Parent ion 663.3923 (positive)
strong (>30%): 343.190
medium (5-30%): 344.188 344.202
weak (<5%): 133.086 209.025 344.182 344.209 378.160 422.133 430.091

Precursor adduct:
[2M+Na]+
What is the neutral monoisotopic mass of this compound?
320.2012
Give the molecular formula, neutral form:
C17H25FN4O
Report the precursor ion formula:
C34H50F2N8NaO2+
Which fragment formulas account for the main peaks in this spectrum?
343.190 C17H25FN4NaO+, 133.086 C7H12NNa+
Compound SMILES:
CC(C)N1CCC(N2CCCN(c3cncc(F)c3)CC2)C1=O
Which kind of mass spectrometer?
Bruker timsTOF Pro 2
Which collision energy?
40 eV
Collision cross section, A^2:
237.1
